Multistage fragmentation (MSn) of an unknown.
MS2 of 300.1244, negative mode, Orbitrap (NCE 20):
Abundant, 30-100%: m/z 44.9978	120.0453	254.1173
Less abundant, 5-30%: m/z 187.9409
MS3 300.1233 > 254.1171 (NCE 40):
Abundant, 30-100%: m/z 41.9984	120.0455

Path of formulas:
C17H18NO4- -(CH2O2)-> C16H16NO2-
What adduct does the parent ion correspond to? [M+HCOO]-. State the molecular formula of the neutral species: C16H17NO2. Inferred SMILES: O=C(NC(CO)Cc1ccccc1)c1ccccc1. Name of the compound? N-benzoylphenylalaninol.
